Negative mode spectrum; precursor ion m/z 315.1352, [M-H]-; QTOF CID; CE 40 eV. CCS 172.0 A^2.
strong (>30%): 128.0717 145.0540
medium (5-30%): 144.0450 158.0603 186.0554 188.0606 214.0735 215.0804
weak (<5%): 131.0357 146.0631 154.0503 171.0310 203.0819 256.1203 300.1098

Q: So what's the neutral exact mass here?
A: 316.1423
Q: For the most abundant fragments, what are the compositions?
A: 215.0804 C12H11N2O2-; 214.0735 C12H10N2O2-; 186.0554 C11H8NO2-; 158.0603 C10H8NO-; 154.0503 C7H8NO3-; 145.0540 C9H7NO-; 144.0450 C9H6NO-; 128.0717 C6H10NO2-
Q: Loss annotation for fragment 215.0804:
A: C5H8O2
Q: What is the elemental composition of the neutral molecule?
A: C17H20N2O4
Q: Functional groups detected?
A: carboxylic acid, amide, methoxy, benzene ring, indole
Q: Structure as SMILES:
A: COc1ccc2[nH]cc(CC(=O)NC3CC(CC(=O)O)C3)c2c1
